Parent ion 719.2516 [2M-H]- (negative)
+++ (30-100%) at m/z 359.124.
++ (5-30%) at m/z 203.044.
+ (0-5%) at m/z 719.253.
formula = C16H19F3N2O4
rdbe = 7
smiles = Cc1nc(C(F)(F)F)ccc1C(=O)NCC(C(=O)O)C1CCOCC1
name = 3-{[2-methyl-6-(trifluoromethyl)pyridin-3-yl]formamido}-2-(oxan-4-yl)propanoic acid
instrument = Bruker timsTOF Pro 2
collision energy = 20/40/60 eV combined
ccs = 253.5
